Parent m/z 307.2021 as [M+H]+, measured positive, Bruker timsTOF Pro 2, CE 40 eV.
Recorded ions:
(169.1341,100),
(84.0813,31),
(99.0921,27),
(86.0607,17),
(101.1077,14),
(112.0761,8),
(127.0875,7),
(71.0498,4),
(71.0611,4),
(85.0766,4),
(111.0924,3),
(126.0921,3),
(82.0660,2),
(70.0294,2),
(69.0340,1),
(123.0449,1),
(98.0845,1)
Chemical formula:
C17H26N2O3
Which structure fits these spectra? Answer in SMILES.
CCOc1ccccc1OCCCC(=O)N1CCNCC1C
